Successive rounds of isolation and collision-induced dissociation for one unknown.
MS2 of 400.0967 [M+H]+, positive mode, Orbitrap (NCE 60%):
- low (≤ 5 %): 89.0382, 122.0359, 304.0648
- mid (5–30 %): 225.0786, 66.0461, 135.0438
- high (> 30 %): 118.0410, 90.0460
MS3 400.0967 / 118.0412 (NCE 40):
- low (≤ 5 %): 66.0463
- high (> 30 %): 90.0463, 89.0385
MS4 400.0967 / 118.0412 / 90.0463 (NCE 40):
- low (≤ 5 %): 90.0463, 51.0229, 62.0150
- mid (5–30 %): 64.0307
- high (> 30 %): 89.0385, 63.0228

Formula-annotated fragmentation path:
C19H18N3O5S+, minus C11H12N3O4S gives C8H6O+, minus CO gives C7H6+
Formula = C19H17N3O5S
Smiles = CS(=O)(=O)c1cc(NC(=O)c2ccc(Cn3cccn3)cc2)cc(C(=O)O)c1
